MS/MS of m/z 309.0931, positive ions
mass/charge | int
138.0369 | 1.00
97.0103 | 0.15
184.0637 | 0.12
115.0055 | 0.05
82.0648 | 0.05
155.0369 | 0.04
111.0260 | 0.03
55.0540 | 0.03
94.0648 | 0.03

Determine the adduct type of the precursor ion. [M+H]+
Candidate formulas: C14H16F4OS (+0.1 ppm), C12H13FN6OS (+0.9 ppm), C14H17ClN4S (-1.4 ppm); 32 CHNOPSFCl formulas within 5 ppm
Which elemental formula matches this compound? C14H17ClN4S
Parent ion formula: C14H18ClN4S+
Assign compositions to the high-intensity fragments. 184.0637 C8H11ClN3+, 155.0369 C7H8ClN2+, 138.0369 C7H8NS+, 115.0055 C4H4ClN2+, 82.0648 C5H8N+
What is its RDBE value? 8
Please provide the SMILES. Clc1cnn(CC2CN(Cc3nc4c(s3)CCC4)C2)c1
Which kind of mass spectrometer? Orbitrap ID-X
Which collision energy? NCE 60
